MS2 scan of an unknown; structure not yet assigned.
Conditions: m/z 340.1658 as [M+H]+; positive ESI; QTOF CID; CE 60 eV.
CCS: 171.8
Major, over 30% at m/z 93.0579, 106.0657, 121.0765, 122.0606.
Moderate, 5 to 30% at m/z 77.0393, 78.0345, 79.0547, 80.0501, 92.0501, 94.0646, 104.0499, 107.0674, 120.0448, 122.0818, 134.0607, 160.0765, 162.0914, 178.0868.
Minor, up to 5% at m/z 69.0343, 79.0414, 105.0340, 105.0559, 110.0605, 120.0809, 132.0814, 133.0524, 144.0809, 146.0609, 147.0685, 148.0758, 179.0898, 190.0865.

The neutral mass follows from [M+H]+ as 340.1658 - 1.0073 = 339.1585 Da.
Exam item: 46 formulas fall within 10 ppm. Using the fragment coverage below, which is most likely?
C19H21N3O3 +0.7 ppm, 93%
C16H22FN3O4 -2.7 ppm, 93%
C14H22ClN7O +3.2 ppm, 92%
Candidate C19H21N3O3 preferred (+0.7 ppm, RDBE 11); candidates such as C16H22FN3O4 achieve the same coverage only with more heteroatom kinds.
Taking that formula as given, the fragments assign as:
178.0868 C10H12NO2+, loss of C9H10N2O
122.0606 C7H8NO+, loss of C12H14N2O2
121.0765 C7H9N2+, loss of C12H13NO3
106.0657 C7H8N+, loss of C12H14N2O3
93.0579 C6H7N+, loss of C13H15N2O3
80.0501 C5H6N+, loss of C14H16N2O3
77.0393 C6H5+, loss of C13H17N3O3; phenyl
Explained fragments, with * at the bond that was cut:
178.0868 *Oc1cccc(N2CCCC2=O)c1
121.0765 *NC(C)c1ccncc1
106.0657 *C(C)c1ccncc1
93.0579 *C(*)c1ccncc1
Hence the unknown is c1cc(OCC(=O)NC(C)c2ccncc2)cc(N2CCCC2=O)c1, corresponding to C19H21N3O3.
